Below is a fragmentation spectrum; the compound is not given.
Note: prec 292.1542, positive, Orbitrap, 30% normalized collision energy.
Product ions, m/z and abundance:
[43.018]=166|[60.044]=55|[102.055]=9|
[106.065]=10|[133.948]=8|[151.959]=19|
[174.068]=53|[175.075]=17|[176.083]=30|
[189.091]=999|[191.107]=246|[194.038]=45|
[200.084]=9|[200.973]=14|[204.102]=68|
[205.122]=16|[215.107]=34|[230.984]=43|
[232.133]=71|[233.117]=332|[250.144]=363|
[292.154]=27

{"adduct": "[M+H]+", "formula": "C16H21NO4", "smiles": "COc1ccc(OC)c2c1CCC(NC(C)=O)(C(C)=O)C2"}
